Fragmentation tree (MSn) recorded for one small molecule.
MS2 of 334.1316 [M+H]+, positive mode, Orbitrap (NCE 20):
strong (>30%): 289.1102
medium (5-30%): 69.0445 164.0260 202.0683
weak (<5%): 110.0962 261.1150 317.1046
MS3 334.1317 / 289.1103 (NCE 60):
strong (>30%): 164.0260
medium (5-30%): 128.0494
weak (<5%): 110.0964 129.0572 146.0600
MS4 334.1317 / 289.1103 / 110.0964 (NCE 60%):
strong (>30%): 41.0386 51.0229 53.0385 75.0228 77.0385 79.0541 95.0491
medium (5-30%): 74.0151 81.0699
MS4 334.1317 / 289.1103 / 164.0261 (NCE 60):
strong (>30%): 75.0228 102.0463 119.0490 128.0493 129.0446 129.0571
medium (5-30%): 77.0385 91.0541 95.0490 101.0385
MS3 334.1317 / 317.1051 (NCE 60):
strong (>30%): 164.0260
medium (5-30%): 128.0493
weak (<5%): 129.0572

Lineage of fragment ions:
C17H21ClN3O2+, minus CH3NO gives C16H18ClN2O+, minus C9H6ClNO gives C7H12N+
C17H21ClN3O2+, minus CH3NO gives C16H18ClN2O+, minus C7H11NO gives C9H7ClN+
C17H21ClN3O2+, minus H3N gives C17H18ClN2O2+
Deduce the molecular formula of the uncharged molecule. C17H20ClN3O2
Compound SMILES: NC(=O)C1(NC(=O)Cn2ccc3ccc(Cl)cc32)CCCCC1
